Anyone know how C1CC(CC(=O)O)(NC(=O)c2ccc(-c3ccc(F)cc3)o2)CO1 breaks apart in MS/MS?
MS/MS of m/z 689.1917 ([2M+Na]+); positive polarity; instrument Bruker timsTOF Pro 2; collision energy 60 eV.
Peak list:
strong (>30%): 356.0907 [C17H16FNNaO5+]
medium (5-30%): 151.0368 [C6H8NaO3+]
weak (<5%): 150.0579 166.0985 226.0859 [C14H12NO2+]
Ion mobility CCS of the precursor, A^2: 253.6
